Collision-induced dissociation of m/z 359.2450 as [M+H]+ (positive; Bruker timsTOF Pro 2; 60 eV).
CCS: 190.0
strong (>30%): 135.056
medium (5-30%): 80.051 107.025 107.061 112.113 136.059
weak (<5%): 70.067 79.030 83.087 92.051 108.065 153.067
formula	C20H30N4O2
name	N-[1-(2-cyclopropyl-1H-imidazole-4-carbonyl)-3,3-dimethylpiperidin-4-yl]-2-(1-methylcyclopropyl)acetamide
smiles	CC1(CC(=O)NC2CCN(C(=O)c3c[nH]c(C4CC4)n3)CC2(C)C)CC1
